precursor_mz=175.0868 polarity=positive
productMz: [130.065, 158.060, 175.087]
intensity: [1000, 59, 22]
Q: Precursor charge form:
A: [M+H]+
Q: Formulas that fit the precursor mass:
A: C10H10N2O (+1.2 ppm)
Q: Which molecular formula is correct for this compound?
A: C10H10N2O
Q: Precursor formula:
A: C10H11N2O+
Q: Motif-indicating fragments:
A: 130.065 = indolylmethyl (quinolinium)
Q: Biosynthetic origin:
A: Alkaloids / Tryptophan alkaloids / Simple indole alkaloids
Q: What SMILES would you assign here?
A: c12ccccc1c(CC(N)=O)c[nH]2
Q: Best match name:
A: indole-3-acetamide
Q: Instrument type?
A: Orbitrap ID-X
Q: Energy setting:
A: 20% (normalized)
